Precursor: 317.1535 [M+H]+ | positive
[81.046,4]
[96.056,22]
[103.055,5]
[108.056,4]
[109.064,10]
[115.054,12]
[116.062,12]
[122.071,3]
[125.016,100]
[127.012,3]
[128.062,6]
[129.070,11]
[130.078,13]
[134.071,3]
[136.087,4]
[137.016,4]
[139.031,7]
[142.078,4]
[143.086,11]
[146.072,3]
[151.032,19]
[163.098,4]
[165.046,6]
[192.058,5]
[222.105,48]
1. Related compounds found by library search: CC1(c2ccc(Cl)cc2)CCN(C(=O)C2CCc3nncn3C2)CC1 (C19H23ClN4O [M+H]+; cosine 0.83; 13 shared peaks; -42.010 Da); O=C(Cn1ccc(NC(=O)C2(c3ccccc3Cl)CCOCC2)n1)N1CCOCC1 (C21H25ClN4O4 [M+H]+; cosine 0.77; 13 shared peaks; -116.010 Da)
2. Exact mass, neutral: 316.1455
3. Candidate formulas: C17H21ClN4 (+2.4 ppm), C19H21FO3 (-4.0 ppm), C15H25FN2S2 (+6.0 ppm), C15H25O5P (+7.2 ppm), C14H27ClF2OS (+7.3 ppm); 44 CHNOPSFCl formulas within 10 ppm
4. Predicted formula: C17H21ClN4
5. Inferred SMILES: CC1(c2cccc(Cl)c2)CCN(Cc2nccc(N)n2)CC1
6. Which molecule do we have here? 2-{[4-(3-chlorophenyl)-4-methylpiperidin-1-yl]methyl}pyrimidin-4-amine
7. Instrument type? Bruker timsTOF Pro 2
8. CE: 60 eV
9. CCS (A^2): 181.3
